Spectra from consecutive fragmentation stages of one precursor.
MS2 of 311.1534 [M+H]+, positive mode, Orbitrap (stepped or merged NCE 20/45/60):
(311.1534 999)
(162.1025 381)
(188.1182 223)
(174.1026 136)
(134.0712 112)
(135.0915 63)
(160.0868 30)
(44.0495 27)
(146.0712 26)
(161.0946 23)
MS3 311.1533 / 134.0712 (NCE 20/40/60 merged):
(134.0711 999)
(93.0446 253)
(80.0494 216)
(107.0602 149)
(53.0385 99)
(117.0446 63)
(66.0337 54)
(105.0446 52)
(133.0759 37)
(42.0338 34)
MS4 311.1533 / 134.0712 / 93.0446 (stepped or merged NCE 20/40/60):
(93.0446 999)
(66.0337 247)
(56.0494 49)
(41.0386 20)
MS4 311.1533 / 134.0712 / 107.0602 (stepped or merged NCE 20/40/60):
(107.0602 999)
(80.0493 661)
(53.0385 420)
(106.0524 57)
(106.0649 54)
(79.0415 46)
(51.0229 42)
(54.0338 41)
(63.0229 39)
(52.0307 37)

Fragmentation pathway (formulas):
C14H23N4O2S+, minus C7H15NO2S gives C7H8N3+, minus C2H3N gives C5H5N2+
C14H23N4O2S+, minus C7H15NO2S gives C7H8N3+, minus CHN gives C6H7N2+
FORMULA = C14H22N4O2S
SMILES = CN(CC1CN(c2ncnc3c2CCCC3)C1)S(C)(=O)=O
